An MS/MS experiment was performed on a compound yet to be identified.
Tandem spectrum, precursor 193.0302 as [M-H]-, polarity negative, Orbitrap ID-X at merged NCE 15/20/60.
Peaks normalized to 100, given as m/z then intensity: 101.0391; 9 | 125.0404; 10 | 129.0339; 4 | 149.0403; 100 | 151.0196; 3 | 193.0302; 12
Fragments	149.0403 C9H6FO-; 129.0339 C9H5O-; 101.0391 C8H5-
Neutral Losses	CO2 (carbon dioxide) to 149.0403
Formula	C10H7FO3
Groups	carboxylic acid, benzene ring, furan, aryl fluoride
Smiles	O=C(O)Cc1coc2cc(F)ccc12
